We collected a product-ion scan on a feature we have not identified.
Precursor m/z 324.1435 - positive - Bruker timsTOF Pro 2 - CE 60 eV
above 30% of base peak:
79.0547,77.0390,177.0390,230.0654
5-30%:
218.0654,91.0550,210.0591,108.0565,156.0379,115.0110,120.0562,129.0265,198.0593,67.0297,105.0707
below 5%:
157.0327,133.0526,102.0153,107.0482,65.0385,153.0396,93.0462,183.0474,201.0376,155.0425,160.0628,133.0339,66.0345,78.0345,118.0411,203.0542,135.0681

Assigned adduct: [M+H]+. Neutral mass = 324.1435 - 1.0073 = 323.1362 Da.
Against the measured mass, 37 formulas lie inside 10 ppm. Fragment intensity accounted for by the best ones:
C15H16F3N5 +1.4 ppm, 100%
C17H22FNO2S +2.2 ppm, 96%
C12H23ClFN5S +4.8 ppm, 96%
m/z 160.0628 -> C7H6N5+ (from C15H16F3N5); no match within C17H22FNO2S.
Top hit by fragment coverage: C15H16F3N5 [+1.4 ppm, RDBE 9]
Explaining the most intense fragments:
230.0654 C8H7F3N5+, loss of C7H10
218.0654 C7H7F3N5+, loss of C8H10
91.0550 C7H7+, loss of C8H10F3N5
79.0547 C6H7+, loss of C9H10F3N5
77.0390 C6H5+, loss of C9H12F3N5
Verdict: 3-[5-methyl-2-(trifluoromethyl)-[1,2,4]triazolo[1,5-a]pyrimidin-7-yl]-3-azatricyclo[4.2.1.0,2,5]nonane, formula C15H16F3N5, SMILES Cc1cc(N2CC3C4CCC(C4)C32)n2nc(C(F)(F)F)nc2n1.
